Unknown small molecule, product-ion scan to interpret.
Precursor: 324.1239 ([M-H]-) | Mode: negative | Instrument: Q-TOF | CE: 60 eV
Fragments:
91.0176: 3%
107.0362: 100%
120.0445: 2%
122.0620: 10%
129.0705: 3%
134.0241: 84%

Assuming [M-H]-, subtracting the adduct gives 324.1239 + 1.0073 = 325.1312 Da for the neutral.
formula_candidates=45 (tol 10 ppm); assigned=C19H19NO4; error=-0.7 ppm; rdbe=11
Diagnostic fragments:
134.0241 C7H4NO2-, loss of C12H14O2
129.0705 C10H9-, loss of C9H9NO4
122.0620 C7H8NO-, loss of C12H10O3
Likely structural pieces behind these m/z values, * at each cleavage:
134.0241 *Nc1ccc(C(=O)O)c(*)c1
129.0705 *C1(c2cccc(C)c2)CC1
122.0620 *Nc1ccc(*)c(OC)c1
Hit: 2-methoxy-4-[1-(3-methylphenyl)cyclopropaneamido]benzoic acid, C19H19NO4, COc1cc(NC(=O)C2(c3cccc(C)c3)CC2)ccc1C(=O)O
